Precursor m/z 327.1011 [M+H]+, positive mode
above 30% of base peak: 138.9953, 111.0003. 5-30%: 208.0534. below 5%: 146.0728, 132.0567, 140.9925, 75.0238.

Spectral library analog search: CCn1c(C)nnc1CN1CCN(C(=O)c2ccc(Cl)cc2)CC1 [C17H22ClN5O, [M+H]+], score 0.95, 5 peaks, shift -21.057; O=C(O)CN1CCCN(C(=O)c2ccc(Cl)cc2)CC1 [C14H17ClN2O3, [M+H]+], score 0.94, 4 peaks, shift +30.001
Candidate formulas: C17H15ClN4O (+1.2 ppm), C9H13F3N6O4 (-3.7 ppm), C15H19FN2OS2 (+4.7 ppm), C11H17ClF2N4O3 (-5.8 ppm); 80 CHNOPSFCl formulas within 10 ppm
Based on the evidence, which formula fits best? C17H15ClN4O
Assigned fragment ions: 208.0534 C11H11ClNO+, 138.9953 C7H4ClO+, 111.0003 C6H4Cl+
What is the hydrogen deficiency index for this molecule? 12
Key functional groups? amide; nitrile; benzene ring; pyridine; piperazine; aryl chloride
Deduced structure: N#Cc1ccc(N2CCN(C(=O)c3cccc(Cl)c3)CC2)cn1
Which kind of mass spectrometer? Bruker timsTOF Pro 2
CE: 40 eV
Collision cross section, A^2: 178.3
